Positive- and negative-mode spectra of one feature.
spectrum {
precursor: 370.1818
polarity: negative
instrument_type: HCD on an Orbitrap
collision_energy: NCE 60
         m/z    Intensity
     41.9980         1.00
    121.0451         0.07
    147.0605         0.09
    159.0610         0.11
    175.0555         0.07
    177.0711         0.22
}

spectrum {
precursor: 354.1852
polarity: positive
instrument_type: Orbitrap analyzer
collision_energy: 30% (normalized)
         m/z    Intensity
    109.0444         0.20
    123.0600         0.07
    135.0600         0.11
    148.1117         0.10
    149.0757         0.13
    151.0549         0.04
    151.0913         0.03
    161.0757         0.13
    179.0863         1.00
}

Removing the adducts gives 371.1891 from 370.1818 as [M-H]-; 371.1885 from 354.1852 as [M+H-H2O]+.
Q: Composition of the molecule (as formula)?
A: C22H26FNO3
Q: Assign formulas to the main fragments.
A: from the [M+H-H2O]+ precursor, 179.0863 C11H12FO+; 161.0757 C11H10F+; 149.0757 C10H10F+; 135.0600 C9H8F+; 109.0444 C7H6F+
Q: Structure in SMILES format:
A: Cc1cc(C)cc(C(O)CNC(=O)C2(c3ccc(F)cc3)CCOCC2)c1
